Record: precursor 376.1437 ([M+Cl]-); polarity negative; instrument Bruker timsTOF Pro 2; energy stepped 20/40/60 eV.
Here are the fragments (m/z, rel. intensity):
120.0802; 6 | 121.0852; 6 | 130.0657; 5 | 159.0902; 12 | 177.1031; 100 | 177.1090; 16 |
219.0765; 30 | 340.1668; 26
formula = C19H23N3O3
groups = amide; methoxy; urea; benzene ring
smiles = COc1cccc(CNC(=O)NCC(=O)Nc2c(C)cccc2C)c1
